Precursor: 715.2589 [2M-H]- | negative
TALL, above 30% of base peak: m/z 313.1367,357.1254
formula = C19H19FN2O4
rdbe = 11
instrument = Bruker timsTOF Pro 2
collision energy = 20 eV
ccs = 269.3
